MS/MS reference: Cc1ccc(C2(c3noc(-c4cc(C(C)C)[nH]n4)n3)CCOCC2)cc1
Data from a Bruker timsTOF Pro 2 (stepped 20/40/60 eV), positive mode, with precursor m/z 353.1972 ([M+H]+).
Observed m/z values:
5-30%:
91.0548 [C7H7+] 105.0704 [C8H9+] 117.0704 [C9H9+] 119.0862 [C9H11+] 122.0480 [C6H6N2O+] 131.0835 145.1010 [C11H13+] 154.0967 172.1065 173.0985 [C12H13O+] 175.1123 [C12H15O+] 217.1343 [C13H17N2O+] 353.1983 [C20H25N4O2+]
above 30% of base peak:
137.0716 [C7H9N2O+] 200.1077
Ion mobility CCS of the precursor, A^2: 191.8
